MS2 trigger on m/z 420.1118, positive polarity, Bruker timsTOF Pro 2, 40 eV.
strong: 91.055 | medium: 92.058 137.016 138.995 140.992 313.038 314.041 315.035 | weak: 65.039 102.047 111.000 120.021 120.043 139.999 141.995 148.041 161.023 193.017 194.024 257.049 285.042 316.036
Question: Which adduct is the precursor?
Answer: [M+H]+
Question: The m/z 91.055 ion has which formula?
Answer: C7H7+
Question: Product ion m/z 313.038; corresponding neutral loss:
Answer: C7H9N
Question: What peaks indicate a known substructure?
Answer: 91.055 = benzyl/tropylium
Question: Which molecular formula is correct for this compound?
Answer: C23H18ClN3O3
Question: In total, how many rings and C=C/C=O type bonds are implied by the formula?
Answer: 16
Question: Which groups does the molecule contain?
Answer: amide; benzene ring; aryl chloride
Question: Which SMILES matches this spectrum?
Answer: O=C(NCc1ccccc1)c1cccc(OCc2nnc(-c3ccc(Cl)cc3)o2)c1
Question: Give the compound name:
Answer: N-benzyl-3-{[5-(4-chlorophenyl)-1,3,4-oxadiazol-2-yl]methoxy}benzamide
